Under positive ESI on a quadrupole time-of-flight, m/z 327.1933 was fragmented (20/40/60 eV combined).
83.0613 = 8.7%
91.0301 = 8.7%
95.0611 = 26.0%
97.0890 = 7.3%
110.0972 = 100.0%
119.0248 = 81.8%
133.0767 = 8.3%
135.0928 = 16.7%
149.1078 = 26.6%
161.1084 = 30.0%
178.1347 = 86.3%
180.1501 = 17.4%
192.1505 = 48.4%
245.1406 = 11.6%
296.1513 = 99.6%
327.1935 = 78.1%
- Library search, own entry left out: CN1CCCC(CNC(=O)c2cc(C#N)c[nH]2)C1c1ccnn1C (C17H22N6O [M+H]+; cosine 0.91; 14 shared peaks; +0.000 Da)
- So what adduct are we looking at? [M+H]+
- Which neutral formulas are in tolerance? C17H22N6O (+1.6 ppm), C17H30N2S2 (+3.0 ppm), C22H24F2 (+4.3 ppm), C11H24F2N6O3 (-5.4 ppm), C16H29F3OS (-9.5 ppm); 33 CHNOPSFCl formulas within 10 ppm
- What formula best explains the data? C17H22N6O
- SMILES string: CN1CCCC(CNC(=O)c2c[nH]c(C#N)c2)C1c1ccnn1C
